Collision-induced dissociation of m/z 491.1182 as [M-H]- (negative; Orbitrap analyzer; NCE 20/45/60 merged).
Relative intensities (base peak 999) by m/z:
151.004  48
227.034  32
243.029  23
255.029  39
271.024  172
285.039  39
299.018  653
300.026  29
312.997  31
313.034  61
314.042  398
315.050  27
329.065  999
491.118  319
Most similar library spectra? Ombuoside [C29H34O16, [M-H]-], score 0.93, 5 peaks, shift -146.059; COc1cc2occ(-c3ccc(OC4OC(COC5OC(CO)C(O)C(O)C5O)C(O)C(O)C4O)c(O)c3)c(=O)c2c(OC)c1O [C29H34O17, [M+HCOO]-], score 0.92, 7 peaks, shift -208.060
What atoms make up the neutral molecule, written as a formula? C23H24O12
MS2 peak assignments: 329.065 C17H13O7-; 314.042 C16H10O7-; 271.024 C14H7O6-
Which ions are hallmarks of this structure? 151.004 = flavonoid A-ring RDA ion (1,3A-)
Biosynthetic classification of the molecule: Shikimates and Phenylpropanoids > Flavonoids
Deduced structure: COc1cc(-c2cc(=O)c3c(OC4OC(CO)C(O)C(O)C4O)cc(O)cc3o2)cc(OC)c1O
Identify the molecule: Tricin 5-glucoside
